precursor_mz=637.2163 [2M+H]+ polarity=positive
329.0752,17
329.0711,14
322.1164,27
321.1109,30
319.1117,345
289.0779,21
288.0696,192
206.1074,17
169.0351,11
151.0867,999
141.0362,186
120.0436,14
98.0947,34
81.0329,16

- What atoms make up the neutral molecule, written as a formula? C16H18N2O3S
- Fragment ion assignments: 288.0696 C15H14NO3S+, 151.0867 C8H11N2O+, 141.0362 C7H9OS+
- Report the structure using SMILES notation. CNC(=O)c1cccc(NC(=O)C(C)Sc2ccoc2C)c1
- Instrument: Bruker timsTOF Pro 2
- Energy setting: 40 eV
- CCS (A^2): 242.2
